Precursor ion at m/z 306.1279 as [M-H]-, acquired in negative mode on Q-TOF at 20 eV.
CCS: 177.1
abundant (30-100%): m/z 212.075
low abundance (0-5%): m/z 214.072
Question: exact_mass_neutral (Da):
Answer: 307.1354
Question: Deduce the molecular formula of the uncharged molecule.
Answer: C15H21N3O2S
Question: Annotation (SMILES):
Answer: CC(NS(=O)(=O)c1ccc(C(C)(C)C)cc1)c1ncc[nH]1
Question: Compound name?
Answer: 4-tert-butyl-N-[(1R)-1-(1H-imidazol-2-yl)ethyl]benzene-1-sulfonamide
